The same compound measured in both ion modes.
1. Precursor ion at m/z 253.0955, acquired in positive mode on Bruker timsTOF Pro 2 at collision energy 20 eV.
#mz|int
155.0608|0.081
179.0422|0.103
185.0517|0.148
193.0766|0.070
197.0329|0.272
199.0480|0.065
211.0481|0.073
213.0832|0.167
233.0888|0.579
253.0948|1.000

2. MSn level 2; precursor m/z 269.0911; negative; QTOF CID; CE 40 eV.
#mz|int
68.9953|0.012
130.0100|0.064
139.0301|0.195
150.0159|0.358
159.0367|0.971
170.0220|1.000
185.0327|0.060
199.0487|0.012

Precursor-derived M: 270.0988 from 253.0955 as [M+H-H2O]+; 270.0984 from 269.0911 as [M-H]-.
Best-fit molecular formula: C13H13F3N2O. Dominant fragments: from the [M-H]- precursor, 170.0220 C8H3F3N-, 159.0367 C9H4FN2-, 150.0159 C8H2F2N-, 139.0301 C9H3N2-, 130.0100 C8HFN-. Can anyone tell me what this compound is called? 3-[(2-cyclopropyl-2-hydroxyethyl)amino]-4-(trifluoromethyl)benzonitrile. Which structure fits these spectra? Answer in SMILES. N#Cc1ccc(C(F)(F)F)c(NCC(O)C2CC2)c1.
